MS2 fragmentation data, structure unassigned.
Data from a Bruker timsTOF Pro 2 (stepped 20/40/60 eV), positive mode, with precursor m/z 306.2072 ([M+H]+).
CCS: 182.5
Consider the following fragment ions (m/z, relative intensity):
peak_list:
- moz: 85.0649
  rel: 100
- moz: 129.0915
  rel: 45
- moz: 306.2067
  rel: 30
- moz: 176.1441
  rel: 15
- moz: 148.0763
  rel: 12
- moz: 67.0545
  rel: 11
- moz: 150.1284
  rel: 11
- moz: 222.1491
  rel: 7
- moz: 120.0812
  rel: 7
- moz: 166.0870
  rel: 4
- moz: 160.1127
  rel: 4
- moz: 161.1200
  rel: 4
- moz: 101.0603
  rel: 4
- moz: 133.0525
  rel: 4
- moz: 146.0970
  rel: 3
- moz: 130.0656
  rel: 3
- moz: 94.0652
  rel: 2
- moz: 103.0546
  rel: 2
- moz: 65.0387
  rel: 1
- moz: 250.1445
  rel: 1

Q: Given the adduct [M+H]+, what is the neutral mass? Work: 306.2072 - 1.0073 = 305.1999 Da.
10 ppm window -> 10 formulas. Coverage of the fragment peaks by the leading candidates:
C15H28FNO4 -1.0 ppm, 67%
C18H27NO3 +2.7 ppm, 95%
C12H28N5O2P +6.1 ppm, 76%
C11H24FN7O2 +7.8 ppm, 85%
C15H31NO3S -8.3 ppm, 67%
Going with C18H27NO3 here - most fragments fit it, +2.7 ppm off, RDBE 6.
Fragment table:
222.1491 C13H20NO2+, loss of C5H8O
176.1441 C12H18N+, loss of C6H10O3
166.0870 C9H12NO2+, loss of C9H16O
150.1284 C10H16N+, loss of C8H12O3
148.0763 C9H10NO+, loss of C9H18O2
129.0915 C7H13O2+, loss of C11H15NO
120.0812 C8H10N+, loss of C10H18O3
85.0649 C5H9O+, loss of C13H19NO2
67.0545 C5H7+, loss of C13H21NO3
Pieces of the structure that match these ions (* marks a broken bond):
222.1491 *OC(C)C(=O)Nc1ccc(C(C)(C)C)cc1
166.0870 *OC(C)C(=O)Nc1ccc(*)cc1
150.1284 *Nc1ccc(C(C)(C)C)cc1
148.0763 *c1ccc(NC(=O)C(*)C)cc1
Which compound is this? N-(4-tert-butylphenyl)-2-[(oxolan-2-yl)methoxy]propanamide, C18H27NO3, SMILES CC(OCC1CCCO1)C(=O)Nc1ccc(C(C)(C)C)cc1.
